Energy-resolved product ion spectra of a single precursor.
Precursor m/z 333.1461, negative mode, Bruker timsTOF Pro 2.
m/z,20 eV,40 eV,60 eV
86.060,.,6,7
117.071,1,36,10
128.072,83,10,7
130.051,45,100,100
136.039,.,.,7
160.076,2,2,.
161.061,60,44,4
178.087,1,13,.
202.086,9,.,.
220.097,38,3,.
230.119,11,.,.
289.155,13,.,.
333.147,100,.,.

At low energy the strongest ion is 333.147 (C17H21N2O5-), but at high energy 130.051 (C5H8NO3-) outgrows it.
The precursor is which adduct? [M-H]-
Identify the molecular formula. C17H22N2O5
Translate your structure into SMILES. CC(=O)NC(CC(=O)N1CCOCC1C(=O)O)c1ccc(C)cc1
